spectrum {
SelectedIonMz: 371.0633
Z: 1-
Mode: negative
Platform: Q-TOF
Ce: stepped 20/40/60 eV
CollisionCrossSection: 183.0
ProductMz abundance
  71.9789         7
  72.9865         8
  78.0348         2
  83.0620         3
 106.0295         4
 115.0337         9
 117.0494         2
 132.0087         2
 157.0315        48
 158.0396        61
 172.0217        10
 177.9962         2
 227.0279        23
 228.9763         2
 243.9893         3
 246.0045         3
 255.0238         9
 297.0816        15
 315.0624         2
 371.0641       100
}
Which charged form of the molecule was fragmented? [M-H]-
Which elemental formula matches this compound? C14H14F2N4O4S
Give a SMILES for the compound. CCCn1c(O)nnc1SCC(=O)Nc1ccc2c(c1)OC(F)(F)O2
